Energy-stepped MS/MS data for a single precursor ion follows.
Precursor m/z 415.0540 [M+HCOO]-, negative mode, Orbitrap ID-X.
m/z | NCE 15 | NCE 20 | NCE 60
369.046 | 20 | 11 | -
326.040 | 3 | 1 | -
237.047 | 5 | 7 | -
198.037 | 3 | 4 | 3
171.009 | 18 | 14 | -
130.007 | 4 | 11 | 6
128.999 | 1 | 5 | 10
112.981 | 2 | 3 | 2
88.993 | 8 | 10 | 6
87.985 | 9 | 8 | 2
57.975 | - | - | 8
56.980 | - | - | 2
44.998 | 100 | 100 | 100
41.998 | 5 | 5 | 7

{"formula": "C17H14N4O2S2", "smiles": "NC(=O)CSc1nnc(CN2c3ccccc3Sc3ccccc32)o1"}
